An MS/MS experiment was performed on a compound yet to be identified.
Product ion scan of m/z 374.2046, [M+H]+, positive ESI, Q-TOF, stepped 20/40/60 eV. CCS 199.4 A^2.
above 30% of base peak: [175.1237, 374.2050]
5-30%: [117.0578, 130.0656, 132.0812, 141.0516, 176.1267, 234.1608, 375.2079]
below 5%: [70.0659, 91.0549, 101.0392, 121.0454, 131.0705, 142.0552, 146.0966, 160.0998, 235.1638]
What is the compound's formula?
C21H25F2N3O
Write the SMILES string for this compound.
CC(c1ccc(F)c(F)c1)N(C)C(=O)CN1CCC(c2ccncc2)CC1
